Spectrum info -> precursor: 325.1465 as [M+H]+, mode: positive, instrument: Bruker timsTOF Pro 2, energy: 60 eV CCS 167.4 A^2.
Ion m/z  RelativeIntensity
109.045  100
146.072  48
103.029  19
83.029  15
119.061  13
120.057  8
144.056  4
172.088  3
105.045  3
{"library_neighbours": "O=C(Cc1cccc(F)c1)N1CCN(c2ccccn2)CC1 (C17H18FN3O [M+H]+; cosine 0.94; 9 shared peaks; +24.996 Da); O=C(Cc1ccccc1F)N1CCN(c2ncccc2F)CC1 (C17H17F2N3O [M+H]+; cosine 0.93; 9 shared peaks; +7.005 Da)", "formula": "C18H17FN4O", "fragments": "146.072 C8H8N3+, 109.045 C7H6F+, 103.029 C6H3N2+", "diagnostic_ions": "109.045 = fluorobenzyl", "smiles": "N#Cc1ccnc(N2CCN(C(=O)Cc3cccc(F)c3)CC2)c1"}
